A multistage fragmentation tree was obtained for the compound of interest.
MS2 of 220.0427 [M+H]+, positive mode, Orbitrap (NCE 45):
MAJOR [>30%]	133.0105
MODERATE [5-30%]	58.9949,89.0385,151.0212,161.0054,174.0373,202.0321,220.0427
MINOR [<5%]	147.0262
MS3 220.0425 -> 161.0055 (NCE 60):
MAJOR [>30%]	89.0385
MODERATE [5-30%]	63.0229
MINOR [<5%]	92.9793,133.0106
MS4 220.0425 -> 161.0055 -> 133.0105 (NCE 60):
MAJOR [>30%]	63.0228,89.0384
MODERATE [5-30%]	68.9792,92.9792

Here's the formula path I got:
C11H10NO2S+ -(C2H5NO)-> C9H5OS+ -(CO)-> C8H5S+
MolecularFormula: C11H9NO2S. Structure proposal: Cc1nc(C(=O)O)c(-c2ccccc2)s1.
